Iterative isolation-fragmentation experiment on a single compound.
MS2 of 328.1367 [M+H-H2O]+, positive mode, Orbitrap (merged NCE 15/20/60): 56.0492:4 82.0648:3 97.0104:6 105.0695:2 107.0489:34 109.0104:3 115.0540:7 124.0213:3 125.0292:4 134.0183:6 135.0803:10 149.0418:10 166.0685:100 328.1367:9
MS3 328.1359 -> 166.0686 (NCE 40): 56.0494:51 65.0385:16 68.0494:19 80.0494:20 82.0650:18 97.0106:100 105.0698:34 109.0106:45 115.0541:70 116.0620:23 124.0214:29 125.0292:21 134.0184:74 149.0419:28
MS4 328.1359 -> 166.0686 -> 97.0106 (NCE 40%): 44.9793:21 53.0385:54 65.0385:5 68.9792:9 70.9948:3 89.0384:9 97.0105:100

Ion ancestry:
C19H22NO2S+ -(C10H10O2)-> C9H12NS+ -(C4H7N)-> C5H5S+
What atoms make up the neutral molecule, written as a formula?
C19H23NO3S
Proposed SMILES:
c1cc(OCC)ccc1CC(=O)NCC(O)(c1cccs1)C1CC1
